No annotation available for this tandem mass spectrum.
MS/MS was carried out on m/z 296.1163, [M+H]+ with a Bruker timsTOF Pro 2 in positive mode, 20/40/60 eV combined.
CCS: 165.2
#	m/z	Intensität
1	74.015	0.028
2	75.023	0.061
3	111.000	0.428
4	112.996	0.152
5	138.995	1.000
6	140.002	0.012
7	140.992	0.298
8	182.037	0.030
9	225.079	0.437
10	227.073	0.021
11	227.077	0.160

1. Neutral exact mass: 295.1088
2. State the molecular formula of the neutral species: C14H18ClN3O2
3. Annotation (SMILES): CCNC(=O)N1CCN(C(=O)c2ccccc2Cl)CC1
4. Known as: 4-(2-chlorobenzoyl)-N-ethylpiperazine-1-carboxamide
